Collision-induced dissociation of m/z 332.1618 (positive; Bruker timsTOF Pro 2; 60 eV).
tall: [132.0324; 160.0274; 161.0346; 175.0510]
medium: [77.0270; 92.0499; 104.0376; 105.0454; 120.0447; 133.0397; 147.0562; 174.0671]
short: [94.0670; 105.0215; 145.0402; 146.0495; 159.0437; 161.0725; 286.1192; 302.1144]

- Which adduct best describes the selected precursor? [M+H]+
- Neutral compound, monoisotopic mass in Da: 331.1532
- Precursor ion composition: C17H22N3O4+
- For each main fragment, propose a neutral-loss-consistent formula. 175.0510 C9H7N2O2+, 161.0346 C8H5N2O2+, 160.0274 C8H4N2O2+, 147.0562 C8H7N2O+, 132.0324 C7H4N2O+, 104.0376 C6H4N2+, 92.0499 C6H6N+, 77.0270 C5H3N+
- What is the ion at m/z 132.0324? C7H4N2O+
- Loss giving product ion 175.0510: C8H15NO2
- Which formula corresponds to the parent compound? C17H21N3O4
- What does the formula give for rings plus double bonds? 9
- Substructure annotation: amide; methoxy; pyridine; morpholine; pyrazole
- Enter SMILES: COc1cccn2ncc(C(=O)N3CC(C)(C)OC4COCC43)c12
